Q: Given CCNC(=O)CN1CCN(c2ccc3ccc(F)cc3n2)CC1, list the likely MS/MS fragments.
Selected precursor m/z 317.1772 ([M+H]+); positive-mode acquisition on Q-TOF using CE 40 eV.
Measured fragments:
tall (> 30 %): m/z 189.0828 [C11H10FN2+]
medium (5–30 %): m/z 146.0403 [C9H5FN+]	215.0981 [C13H12FN2+]
short (≤ 5 %): m/z 82.0656 [C5H8N+]	162.0714	163.0675 [C9H8FN2+]
CCS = 172.4
